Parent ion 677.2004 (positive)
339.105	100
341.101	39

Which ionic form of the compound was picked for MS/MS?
[2M+H]+
What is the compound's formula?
C15H19ClN4OS
Instrument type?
Bruker timsTOF Pro 2
CE:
20 eV
CCS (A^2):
236.6
